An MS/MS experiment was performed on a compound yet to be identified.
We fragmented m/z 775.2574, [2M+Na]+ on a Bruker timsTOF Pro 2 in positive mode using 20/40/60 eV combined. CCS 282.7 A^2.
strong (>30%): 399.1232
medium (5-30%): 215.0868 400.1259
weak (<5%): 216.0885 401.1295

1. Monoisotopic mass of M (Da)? 376.1336
2. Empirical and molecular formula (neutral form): C21H17FN4O2
3. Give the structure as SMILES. COc1ccc(C(NC(=O)c2cn3cccnc3n2)c2ccc(F)cc2)cc1
